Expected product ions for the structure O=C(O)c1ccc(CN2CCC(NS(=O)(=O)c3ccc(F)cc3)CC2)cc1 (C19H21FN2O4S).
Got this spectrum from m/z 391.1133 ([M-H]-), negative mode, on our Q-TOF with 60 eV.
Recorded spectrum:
strong (>30%): 200.019 158.992 174.003 95.030
medium (5-30%): 257.077 110.041 109.033 166.079
Collision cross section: 192.1
